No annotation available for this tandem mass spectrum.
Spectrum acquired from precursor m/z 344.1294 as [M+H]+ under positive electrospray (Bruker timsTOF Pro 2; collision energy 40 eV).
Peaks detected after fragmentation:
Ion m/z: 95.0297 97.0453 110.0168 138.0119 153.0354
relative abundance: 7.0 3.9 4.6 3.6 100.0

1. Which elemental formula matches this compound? C19H18FNO4
2. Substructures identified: carboxylic acid; amide; methoxy; benzene ring; pyrrolidine; aryl fluoride
3. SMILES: COc1ccc(F)cc1C(=O)N1CC(C(=O)O)C(c2ccccc2)C1
